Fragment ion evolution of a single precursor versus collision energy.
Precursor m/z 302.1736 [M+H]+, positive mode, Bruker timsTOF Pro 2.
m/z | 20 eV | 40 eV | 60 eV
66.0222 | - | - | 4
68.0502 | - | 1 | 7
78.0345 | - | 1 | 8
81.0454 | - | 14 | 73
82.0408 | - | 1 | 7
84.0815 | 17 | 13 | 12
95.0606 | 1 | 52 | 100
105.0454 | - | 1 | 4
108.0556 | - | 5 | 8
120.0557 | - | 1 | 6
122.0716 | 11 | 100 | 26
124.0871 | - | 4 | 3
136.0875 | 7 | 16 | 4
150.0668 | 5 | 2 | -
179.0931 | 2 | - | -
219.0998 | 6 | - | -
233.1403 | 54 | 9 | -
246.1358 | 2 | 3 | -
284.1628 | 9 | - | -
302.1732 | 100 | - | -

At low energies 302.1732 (C14H20N7O+) dominates the spectrum; 95.0606 (C5H7N2+) does so at high energies.
Which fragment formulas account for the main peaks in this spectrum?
233.1403 C12H17N4O+, 136.0875 C7H10N3+, 122.0716 C6H8N3+, 95.0606 C5H7N2+, 84.0815 C5H10N+, 81.0454 C4H5N2+
Anyone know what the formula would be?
C14H19N7O
Structure, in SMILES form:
CNc1nc(C)cc(C(=O)N2CCCCC2c2nc[nH]n2)n1
Library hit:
N,4-dimethyl-6-[2-(1H-1,2,4-triazol-3-yl)piperidine-1-carbonyl]pyrimidin-2-amine
